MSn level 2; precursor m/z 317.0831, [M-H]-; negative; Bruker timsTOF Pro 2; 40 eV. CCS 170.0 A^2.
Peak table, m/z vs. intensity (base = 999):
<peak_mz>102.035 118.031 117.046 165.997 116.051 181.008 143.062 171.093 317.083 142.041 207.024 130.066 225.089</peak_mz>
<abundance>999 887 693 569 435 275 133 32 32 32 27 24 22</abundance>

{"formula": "C13H14N6O2S", "smiles": "N#Cc1ccc(S(=O)(=O)NC2CCc3nnnn3CC2)cc1"}
